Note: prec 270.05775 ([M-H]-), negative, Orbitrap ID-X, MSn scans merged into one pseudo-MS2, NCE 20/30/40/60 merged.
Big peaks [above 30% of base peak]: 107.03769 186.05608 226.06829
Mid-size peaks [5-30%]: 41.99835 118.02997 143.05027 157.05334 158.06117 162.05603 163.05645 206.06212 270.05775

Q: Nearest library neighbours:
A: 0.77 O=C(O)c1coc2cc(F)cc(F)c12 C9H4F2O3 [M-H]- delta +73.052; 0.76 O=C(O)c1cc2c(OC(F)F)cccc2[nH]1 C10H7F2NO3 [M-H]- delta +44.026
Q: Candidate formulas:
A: C8H16ClFN3O2P (-0.9 ppm), C15H10FNO3 (+2.0 ppm), C12H11F2NO4 (-2.2 ppm), C8H18NO5PS (+2.6 ppm), C11H9N7S (+3.7 ppm); 16 CHNOPSFCl formulas within 5 ppm
Q: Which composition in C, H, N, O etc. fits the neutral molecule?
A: C12H11F2NO4
Q: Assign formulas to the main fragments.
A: 226.06829 C11H10F2NO2-; 186.05608 C11H8NO2-; 107.03769 C6H5NO-
Q: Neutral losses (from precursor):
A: CO2 (carbon dioxide) to 226.06829
Q: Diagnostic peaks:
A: 41.99835 = cyanate
Q: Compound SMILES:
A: Oc1ccc(NC(=O)C2CC(F)(F)C2)cc1C(=O)O
Q: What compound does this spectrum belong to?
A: 5-(3,3-difluorocyclobutaneamido)-2-hydroxybenzoic acid
